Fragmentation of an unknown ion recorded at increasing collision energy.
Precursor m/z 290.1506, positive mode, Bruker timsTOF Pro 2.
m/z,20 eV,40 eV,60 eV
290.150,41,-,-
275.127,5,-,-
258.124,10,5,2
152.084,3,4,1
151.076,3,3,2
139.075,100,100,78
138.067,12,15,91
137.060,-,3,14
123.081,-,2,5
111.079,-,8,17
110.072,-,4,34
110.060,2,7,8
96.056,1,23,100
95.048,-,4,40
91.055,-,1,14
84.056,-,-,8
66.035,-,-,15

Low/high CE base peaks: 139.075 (C8H11O2+) / 96.056 (C4H6N3+).
adduct	[M+H]+
formula	C15H19N3O3
smiles	O1CCn2c(nnc2COc2c(C)cc(OC)cc2C)C1
